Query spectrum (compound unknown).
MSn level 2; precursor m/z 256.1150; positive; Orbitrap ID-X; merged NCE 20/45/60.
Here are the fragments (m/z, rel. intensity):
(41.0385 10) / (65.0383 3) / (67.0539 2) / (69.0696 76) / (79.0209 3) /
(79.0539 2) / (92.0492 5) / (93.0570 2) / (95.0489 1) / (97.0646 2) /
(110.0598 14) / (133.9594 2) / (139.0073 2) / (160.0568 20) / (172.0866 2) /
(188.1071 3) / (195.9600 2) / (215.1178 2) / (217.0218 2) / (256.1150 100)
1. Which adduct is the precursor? [M+H]+
2. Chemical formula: C13H15F2NO2
3. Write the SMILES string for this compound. O=C(Nc1ccc(OC(F)F)cc1)C1CCCC1
